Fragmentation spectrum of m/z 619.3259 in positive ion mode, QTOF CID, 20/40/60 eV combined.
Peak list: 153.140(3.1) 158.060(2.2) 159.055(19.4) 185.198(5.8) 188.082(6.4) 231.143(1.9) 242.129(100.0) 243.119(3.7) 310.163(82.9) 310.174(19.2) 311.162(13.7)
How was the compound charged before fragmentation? [2M+H]+. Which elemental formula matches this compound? C17H19N5O. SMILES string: Cc1cccc2nc(C(=O)N3CCCC(n4ccnc4)C3)cn12.
